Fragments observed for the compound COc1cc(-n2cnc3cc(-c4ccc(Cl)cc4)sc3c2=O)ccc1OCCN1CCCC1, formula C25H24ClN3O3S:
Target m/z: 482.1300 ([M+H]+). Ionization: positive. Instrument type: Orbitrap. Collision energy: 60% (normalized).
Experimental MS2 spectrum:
44.049 3 C2H6N+
55.054 11 C4H7+
56.049 41 C3H6N+
69.070 7 C5H9+
70.065 56 C4H8N+
71.073 37 C4H9N+
84.081 30 C5H10N+
96.081 5 C6H10N+
98.096 100 C6H12N+
